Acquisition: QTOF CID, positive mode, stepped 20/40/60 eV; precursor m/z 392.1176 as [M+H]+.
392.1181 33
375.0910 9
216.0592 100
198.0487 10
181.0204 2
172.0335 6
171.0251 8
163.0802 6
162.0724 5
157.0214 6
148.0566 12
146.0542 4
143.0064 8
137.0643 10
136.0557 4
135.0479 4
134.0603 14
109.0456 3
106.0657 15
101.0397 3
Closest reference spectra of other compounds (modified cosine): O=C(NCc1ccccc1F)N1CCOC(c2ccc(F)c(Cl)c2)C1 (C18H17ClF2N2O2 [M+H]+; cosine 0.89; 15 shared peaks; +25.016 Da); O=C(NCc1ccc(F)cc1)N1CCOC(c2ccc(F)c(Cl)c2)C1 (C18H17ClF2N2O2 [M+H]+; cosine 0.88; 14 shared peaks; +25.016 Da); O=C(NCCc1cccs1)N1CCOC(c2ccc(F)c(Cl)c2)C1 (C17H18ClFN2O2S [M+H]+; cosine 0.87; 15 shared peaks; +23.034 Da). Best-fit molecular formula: C19H19ClFN3O3. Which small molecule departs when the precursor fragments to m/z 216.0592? C9H8N2O2. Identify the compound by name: N-[(4-carbamoylphenyl)methyl]-2-(3-chloro-4-fluorophenyl)morpholine-4-carboxamide. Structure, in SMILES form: O1CCN(C(=O)NCc2ccc(C(N)=O)cc2)CC1c1ccc(F)c(Cl)c1.
